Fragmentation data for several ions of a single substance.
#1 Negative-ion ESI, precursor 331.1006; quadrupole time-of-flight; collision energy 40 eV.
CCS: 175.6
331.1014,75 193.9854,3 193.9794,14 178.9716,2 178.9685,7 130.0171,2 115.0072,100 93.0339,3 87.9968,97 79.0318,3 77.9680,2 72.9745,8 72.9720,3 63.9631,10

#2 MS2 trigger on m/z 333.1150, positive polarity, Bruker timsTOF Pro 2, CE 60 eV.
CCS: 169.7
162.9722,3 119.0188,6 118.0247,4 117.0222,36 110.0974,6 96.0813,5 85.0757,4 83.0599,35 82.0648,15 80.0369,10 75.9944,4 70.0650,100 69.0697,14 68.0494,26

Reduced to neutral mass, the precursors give 332.1079 from 331.1006 as [M-H]-, 332.1077 from 333.1150 as [M+H]+.
Q: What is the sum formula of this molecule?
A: C13H21ClN4O2S
Q: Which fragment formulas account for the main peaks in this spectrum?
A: from the [M+H]+ precursor, 83.0599 C4H7N2+; 82.0648 C5H8N+; 70.0650 C4H8N+; 69.0697 C5H9+; 68.0494 C4H6N+
Q: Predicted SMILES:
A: Cn1ncc(Cl)c1S(=O)(=O)NC1CCN(C2CCCC2)C1
Q: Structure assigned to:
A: 4-chloro-N-(1-cyclopentylpyrrolidin-3-yl)-1-methyl-1H-pyrazole-5-sulfonamide
